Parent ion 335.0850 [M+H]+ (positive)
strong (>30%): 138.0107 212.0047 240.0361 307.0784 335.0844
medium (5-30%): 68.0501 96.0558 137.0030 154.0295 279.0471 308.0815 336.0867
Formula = C14H15ClN6S
Precursor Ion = C14H16ClN6S+
Fragments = 240.0361 C10H11ClN3S+, 212.0047 C8H7ClN3S+, 96.0558 C4H6N3+
Smiles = CCn1c(SCCc2c[nH]nn2)nnc1-c1cccc(Cl)c1
Instrument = Bruker timsTOF Pro 2
Collision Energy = 20/40/60 eV combined
Ccs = 178.2
